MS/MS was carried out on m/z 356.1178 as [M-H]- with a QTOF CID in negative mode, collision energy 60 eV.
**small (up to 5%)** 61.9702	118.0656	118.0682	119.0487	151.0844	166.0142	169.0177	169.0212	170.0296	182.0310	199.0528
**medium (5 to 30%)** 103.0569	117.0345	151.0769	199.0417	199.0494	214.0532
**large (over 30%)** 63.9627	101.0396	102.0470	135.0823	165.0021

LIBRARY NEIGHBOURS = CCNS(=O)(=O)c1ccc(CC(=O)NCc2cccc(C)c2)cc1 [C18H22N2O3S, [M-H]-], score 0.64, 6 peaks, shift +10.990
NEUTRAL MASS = 357.1246
FORMULA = C16H23NO6S
FRAGMENTS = 165.0021 C8H5O2S-, 135.0823 C9H11O-, 102.0470 C8H6-, 101.0396 C8H5-, 63.9627 O2S-
RDBE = 6
SMILES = COCCc1ccc(S(=O)(=O)N2CCCC2(COC)C(=O)O)cc1
